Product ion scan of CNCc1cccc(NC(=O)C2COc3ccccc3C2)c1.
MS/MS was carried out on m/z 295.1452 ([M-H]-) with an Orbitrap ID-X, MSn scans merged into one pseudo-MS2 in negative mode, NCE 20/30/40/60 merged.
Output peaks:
strong (>30%): 41.0031 [C2HO-] 119.0502 [C8H7O-] 147.0451 [C9H7O2-]
medium (5-30%): 93.0346 [C6H5O-] 117.0346 [C8H5O-] 133.0655 [C9H9O-]
weak (<5%): 65.0396 [C5H5-] 91.0553 [C7H7-] 105.0582 [C7H7N-] 135.0925 [C8H11N2-] 145.0294 [C9H5O2-] 295.1463 [C18H19N2O2-]
